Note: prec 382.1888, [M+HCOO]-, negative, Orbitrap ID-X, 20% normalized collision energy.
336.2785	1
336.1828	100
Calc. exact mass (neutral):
337.1903
Proposed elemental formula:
C19H23N5O
Key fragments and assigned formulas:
336.1828 C19H22N5O-
Structure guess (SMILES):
Cc1ccc(C2(CNc3nc4[nH]ncc4c(=O)[nH]3)CCCC2)c(C)c1
What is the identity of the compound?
6-({[1-(2,4-dimethylphenyl)cyclopentyl]methyl}amino)-1H,4H,7H-pyrazolo[3,4-d]pyrimidin-4-one
